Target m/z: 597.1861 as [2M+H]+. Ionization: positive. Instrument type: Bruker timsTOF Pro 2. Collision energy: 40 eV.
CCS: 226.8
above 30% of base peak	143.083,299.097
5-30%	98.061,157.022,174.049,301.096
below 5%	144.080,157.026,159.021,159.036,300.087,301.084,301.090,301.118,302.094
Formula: C14H16ClFN2O2
Groups: amide; lactam; benzene ring; aryl fluoride; aryl chloride
Name: (2R)-N-[(1R)-1-(5-chloro-2-fluorophenyl)ethyl]-6-oxopiperidine-2-carboxamide
Smiles: CC(NC(=O)C1CCCC(=O)N1)c1cc(Cl)ccc1F
